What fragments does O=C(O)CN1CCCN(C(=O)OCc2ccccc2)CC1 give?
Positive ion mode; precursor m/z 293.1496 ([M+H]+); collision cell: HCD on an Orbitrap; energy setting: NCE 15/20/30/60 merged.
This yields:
m/z:65.039; h:0.02; ann:C5H5+ | m/z:91.054; h:1.00; ann:C7H7+ | m/z:98.084; h:0.03; ann:C5H10N2+ | m/z:157.097; h:0.06; ann:C7H13N2O2+ | m/z:201.087; h:0.04; ann:C8H13N2O4+ | m/z:249.160; h:0.19; ann:C14H21N2O2+ | m/z:293.150; h:0.05; ann:C15H21N2O4+
